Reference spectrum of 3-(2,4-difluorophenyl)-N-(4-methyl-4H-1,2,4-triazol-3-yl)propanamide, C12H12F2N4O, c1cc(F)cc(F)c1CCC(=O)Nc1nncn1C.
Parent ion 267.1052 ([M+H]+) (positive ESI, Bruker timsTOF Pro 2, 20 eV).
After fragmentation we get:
267.106 (26%)
141.052 (5%)
99.067 (100%)
